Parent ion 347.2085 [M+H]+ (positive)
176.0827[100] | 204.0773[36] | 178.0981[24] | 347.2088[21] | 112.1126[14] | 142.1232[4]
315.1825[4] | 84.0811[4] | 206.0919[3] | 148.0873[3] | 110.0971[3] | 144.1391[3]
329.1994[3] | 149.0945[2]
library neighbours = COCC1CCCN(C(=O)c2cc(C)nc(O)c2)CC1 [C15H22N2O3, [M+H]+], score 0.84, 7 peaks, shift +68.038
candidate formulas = C11H26N10OS (+0.1 ppm), C18H26N4O3 (+2.1 ppm), C13H26F4N4O2 (+5.9 ppm), C15H27F5N2O (-9.0 ppm); 28 CHNOPSFCl formulas within 10 ppm
formula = C18H26N4O3
diagnostic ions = 84.0811 = tetrahydropyridinium (piperidine type)
groups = amide, methoxy, piperidine, pyrazole, pyrimidine
smiles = COC1CCN(C(=O)Cc2c(C)nc3cc(=O)[nH]n3c2C)CC1(C)C
instrument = Bruker timsTOF Pro 2
collision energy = 40 eV
ccs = 188.1
